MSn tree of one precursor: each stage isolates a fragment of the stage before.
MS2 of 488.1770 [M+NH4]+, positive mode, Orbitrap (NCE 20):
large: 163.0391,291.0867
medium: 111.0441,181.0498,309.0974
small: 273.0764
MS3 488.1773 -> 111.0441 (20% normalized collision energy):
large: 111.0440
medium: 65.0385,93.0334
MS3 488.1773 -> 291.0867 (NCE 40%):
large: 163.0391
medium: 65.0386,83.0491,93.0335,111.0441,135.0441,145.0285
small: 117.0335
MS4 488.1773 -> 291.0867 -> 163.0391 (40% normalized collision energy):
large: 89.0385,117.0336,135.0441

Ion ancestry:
C21H30NO12+ -(C15H23NO10)-> C6H7O2+
C21H30NO12+ -(C6H15NO6)-> C15H15O6+ -(C6H8O3)-> C9H7O3+
Molecular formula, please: C21H26O12
Any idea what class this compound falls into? Phenylpropanoids and polyketides > Cinnamic acids and derivatives > Hydroxycinnamic acids and derivatives
Candidate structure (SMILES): Oc1ccc(C=CC(=O)OC2C(O)C=CC(OC3OC(CO)C(O)C(O)C3O)C2O)cc1O
